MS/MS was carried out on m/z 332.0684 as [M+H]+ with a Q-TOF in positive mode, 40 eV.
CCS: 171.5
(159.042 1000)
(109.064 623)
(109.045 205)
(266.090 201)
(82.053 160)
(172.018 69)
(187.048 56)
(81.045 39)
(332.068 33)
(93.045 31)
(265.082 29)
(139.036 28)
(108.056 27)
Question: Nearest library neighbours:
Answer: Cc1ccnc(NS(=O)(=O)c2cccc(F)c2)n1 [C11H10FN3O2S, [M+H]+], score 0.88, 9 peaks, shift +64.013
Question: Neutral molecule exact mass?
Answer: 331.0602
Question: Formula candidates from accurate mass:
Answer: C10H20Cl2N3O3P (-2.4 ppm), C13H12F3N3O2S (+2.7 ppm), C11H9N9O2S (+3.4 ppm), C11H14F4NO4P (+4.4 ppm); 83 CHNOPSFCl formulas within 10 ppm
Question: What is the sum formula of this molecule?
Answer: C13H12F3N3O2S
Question: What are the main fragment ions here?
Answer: 172.018 C5H6N3O2S+; 159.042 C8H6F3+
Question: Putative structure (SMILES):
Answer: Cc1ccnc(NS(=O)(=O)c2ccc(C(F)(F)F)cc2C)n1
Question: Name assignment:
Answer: 2-methyl-N-(4-methylpyrimidin-2-yl)-4-(trifluoromethyl)benzene-1-sulfonamide
